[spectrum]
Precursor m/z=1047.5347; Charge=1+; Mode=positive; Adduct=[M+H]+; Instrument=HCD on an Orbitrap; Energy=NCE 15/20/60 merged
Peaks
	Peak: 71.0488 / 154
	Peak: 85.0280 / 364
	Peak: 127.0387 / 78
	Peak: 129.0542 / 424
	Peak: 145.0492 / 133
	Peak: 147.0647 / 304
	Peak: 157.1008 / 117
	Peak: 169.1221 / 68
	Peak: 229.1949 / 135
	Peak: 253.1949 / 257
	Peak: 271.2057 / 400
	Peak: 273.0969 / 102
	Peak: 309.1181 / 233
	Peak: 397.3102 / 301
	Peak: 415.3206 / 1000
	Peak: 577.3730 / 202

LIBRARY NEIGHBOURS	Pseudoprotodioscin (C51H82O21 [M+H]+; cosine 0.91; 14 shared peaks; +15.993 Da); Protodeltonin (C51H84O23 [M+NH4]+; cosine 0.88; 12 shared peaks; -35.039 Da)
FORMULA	C51H82O22
CLASS	Lipids and lipid-like molecules > Steroids and steroid derivatives
NP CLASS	Terpenoids; Steroids; Furostane steroids
NAME	Pseudoprotogracillin
SMILES	CC1=C(CCC(C)COC2OC(CO)C(O)C(O)C2O)OC2CC3C4CC=C5CC(OC6OC(CO)C(O)C(OC7OC(CO)C(O)C(O)C7O)C6OC6OC(C)C(O)C(O)C6O)CCC5(C)C4CCC3(C)C12
REPORTED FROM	Dioscorea futschauensis
